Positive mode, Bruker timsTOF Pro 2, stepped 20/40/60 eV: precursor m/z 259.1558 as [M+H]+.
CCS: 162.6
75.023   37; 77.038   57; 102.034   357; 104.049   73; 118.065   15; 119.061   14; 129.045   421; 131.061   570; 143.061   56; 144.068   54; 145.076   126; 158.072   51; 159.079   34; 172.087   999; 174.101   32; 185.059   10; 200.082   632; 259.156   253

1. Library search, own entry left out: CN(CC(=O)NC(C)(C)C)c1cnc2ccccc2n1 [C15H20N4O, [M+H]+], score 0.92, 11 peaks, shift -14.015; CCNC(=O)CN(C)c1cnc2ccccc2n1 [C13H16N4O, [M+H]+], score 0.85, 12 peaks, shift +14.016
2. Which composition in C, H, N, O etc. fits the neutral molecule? C14H18N4O
3. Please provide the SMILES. CC(C)NC(=O)CN(C)c1cnc2ccccc2n1
